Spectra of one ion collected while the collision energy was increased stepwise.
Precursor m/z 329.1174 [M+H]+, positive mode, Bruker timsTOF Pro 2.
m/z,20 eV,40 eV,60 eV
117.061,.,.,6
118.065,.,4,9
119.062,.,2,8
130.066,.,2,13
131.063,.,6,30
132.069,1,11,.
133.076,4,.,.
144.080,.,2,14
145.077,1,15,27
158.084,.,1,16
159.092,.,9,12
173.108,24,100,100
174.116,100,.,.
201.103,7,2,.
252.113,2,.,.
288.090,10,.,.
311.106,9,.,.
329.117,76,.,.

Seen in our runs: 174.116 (C11H14N2+) tops the low-energy scan, 173.108 (C11H13N2+) tops the high-energy scan.
- Give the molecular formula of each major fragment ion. 174.116 C11H14N2+, 173.108 C11H13N2+, 159.092 C10H11N2+, 158.084 C10H10N2+, 144.080 C10H10N+, 130.066 C9H8N+
- Give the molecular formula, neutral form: C17H17ClN4O
- Predicted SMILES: Cc1ncc(Cl)c(C(=O)N2CCN(C3CC3)c3ccccc32)n1
